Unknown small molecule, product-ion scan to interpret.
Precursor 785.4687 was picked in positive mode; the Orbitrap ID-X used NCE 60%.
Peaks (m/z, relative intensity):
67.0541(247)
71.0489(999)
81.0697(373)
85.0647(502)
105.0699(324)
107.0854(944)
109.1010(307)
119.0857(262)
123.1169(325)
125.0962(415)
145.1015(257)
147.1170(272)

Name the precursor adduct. [M+H]+. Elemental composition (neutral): C41H68O14. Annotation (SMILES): CC(C)(O)C1CCC(C)(C2C(O)CC3(C)C4CC(O)C5C(C)(C)C(OC6OCC(O)C(O)C6OC6OC(CO)C(O)C(O)C6O)CCC56CC46CCC23C)O1. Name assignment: Astragaloside III. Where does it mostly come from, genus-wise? Astragalus.
